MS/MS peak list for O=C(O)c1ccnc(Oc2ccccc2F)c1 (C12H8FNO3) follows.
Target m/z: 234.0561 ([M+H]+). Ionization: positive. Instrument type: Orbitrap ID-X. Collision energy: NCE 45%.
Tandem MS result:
strong (>30%): 66.0338 140.0342 234.0560
medium (5-30%): 104.0130 122.0237 170.0601 186.0550 188.0507
